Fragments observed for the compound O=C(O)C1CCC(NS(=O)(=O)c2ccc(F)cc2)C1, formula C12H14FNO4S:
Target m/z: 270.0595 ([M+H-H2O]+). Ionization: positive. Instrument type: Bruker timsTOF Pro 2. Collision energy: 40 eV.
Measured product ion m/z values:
```text
74.0149 (rel. int. 4)
75.0229 (rel. int. 10)
95.0295 (rel. int. 100)
123.0355 (rel. int. 5)
158.9915 (rel. int. 5)
```
CCS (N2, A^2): 154.0
